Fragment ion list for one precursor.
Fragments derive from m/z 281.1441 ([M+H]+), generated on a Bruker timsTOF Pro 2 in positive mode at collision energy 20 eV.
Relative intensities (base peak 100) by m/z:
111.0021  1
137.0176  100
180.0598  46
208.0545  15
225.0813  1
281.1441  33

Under [M+H]+, neutral M equals 281.1441 - 1.0073 = 280.1368 Da.
Accurate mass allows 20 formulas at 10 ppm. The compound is C13H20N4OS (+3.7 ppm, 6 rings plus double bonds).
Proposed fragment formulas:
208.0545 C9H10N3OS+, loss of C4H11N
180.0598 C8H10N3S+, loss of C5H11NO
137.0176 C6H5N2S+, loss of C7H16N2O
Annotation: c12nc(CN(C)CC(=O)NC(C)(C)C)cn1ccs2, C13H20N4OS
